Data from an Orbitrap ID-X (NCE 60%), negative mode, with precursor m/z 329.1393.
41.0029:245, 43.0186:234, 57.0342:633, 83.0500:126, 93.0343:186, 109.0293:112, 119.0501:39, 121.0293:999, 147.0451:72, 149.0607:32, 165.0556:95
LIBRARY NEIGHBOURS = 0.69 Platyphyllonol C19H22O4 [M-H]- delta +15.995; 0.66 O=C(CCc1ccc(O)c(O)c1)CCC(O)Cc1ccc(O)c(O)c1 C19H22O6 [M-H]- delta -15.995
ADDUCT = [M-H]-
FORMULA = C19H22O5
PRECURSOR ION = C19H21O5-
FRAGMENTS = 121.0293 C7H5O2-, 57.0342 C3H5O-, 41.0029 C2HO-
NP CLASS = Shikimates and Phenylpropanoids; Diarylheptanoids
SMILES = O=C(CCc1ccc(O)cc1)CC(O)CCc1ccc(O)c(O)c1
NAME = (5S)-7-(3,4-dihydroxyphenyl)-5-hydroxy-1-(4-hydroxyphenyl)heptan-3-one
